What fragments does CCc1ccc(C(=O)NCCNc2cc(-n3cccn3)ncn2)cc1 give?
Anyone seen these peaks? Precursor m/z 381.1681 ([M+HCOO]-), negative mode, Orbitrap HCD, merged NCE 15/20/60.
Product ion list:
strong (>30%): 335.1626 160.0620
medium (5-30%): 133.0512 44.9977
weak (<5%): 148.0761 41.9980
